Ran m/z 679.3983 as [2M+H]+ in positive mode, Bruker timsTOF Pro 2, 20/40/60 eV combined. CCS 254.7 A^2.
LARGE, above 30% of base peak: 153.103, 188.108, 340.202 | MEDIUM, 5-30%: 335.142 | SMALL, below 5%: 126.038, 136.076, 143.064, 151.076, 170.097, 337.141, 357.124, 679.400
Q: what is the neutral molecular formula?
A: C20H25N3O2
Q: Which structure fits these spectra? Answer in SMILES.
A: CC(NCc1noc2c1CCCC2)c1cccc(N2CCCC2=O)c1
Q: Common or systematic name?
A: 1-[3-(1-{[(4,5,6,7-tetrahydro-1,2-benzoxazol-3-yl)methyl]amino}ethyl)phenyl]pyrrolidin-2-one
